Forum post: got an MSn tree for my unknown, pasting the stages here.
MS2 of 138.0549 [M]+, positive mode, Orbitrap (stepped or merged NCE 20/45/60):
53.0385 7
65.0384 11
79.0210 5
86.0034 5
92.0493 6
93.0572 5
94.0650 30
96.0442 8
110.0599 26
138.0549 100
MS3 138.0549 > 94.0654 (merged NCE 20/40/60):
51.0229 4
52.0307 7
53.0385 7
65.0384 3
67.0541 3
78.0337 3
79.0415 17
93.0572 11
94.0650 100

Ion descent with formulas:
C7H8NO2+ -(CO2)-> C6H8N+
What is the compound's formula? C7H8NO2+
Structure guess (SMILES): C[n+]1cccc(C(=O)O)c1
So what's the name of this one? Trigonelline
